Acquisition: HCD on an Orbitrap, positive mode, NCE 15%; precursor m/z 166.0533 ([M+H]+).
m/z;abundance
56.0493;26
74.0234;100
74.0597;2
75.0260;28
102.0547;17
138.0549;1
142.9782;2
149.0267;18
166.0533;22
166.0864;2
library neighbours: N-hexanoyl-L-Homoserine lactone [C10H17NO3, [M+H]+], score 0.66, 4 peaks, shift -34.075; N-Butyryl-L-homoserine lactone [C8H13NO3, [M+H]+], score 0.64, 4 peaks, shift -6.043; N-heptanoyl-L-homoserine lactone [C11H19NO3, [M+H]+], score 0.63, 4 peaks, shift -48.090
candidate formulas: C5H11NO3S (+0.4 ppm)
formula: C5H11NO3S
fragments: 149.0267 C5H9O3S+, 102.0547 C4H8NO2+, 75.0260 C3H7S+, 74.0234 C2H4NO2+, 56.0493 C3H6N+
class: Amino acids, peptides, and analogues
np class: Amino acids and Peptides > Small peptides
smiles: C[S+]([O-])CCC(N)C(=O)O
main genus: Bombyx
